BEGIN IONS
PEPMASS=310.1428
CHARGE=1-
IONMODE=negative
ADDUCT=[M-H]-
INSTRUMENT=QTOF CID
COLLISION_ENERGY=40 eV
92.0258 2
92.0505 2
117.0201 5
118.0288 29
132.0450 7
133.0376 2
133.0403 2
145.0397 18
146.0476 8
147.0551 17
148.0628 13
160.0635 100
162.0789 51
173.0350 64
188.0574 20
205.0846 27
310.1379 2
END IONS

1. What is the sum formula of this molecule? C15H17N7O
2. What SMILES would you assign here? CN(CC(=O)NCCc1ccccn1)c1ncnc2nc[nH]c12
